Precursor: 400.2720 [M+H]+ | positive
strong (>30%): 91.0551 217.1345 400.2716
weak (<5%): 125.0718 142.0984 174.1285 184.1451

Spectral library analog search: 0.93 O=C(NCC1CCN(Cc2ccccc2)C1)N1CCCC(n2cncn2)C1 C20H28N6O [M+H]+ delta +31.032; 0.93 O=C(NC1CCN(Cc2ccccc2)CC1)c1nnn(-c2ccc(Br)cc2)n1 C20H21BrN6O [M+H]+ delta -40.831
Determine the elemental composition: C22H33N5O2
Composition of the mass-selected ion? C22H34N5O2+
Signature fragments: 91.0551 = benzyl/tropylium
Which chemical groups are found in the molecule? tertiary amine; urea; benzene ring; piperidine
Proposed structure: CC(C)N1C(=O)NC2CN(C(=O)NC3CCCN(Cc4ccccc4)C3)CCC21
Identify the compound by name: (3aR,7aS)-N-(1-benzylpiperidin-3-yl)-2-oxo-1-(propan-2-yl)-octahydro-1H-imidazo[4,5-c]pyridine-5-carboxamide
Instrument: Bruker timsTOF Pro 2
Energy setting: stepped 20/40/60 eV
Collision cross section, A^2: 191.8
